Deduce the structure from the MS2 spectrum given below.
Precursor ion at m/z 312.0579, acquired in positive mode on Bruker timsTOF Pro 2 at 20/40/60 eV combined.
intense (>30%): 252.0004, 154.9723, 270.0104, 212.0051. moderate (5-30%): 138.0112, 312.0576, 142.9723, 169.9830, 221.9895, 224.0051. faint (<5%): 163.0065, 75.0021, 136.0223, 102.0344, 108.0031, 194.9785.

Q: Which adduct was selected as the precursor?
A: [M+H]+
Q: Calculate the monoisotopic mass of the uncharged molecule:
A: 311.0495
Q: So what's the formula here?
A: C13H14ClN3O2S
Q: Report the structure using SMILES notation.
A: CC(C)OCC(=O)Nc1nsc(-c2ccccc2Cl)n1
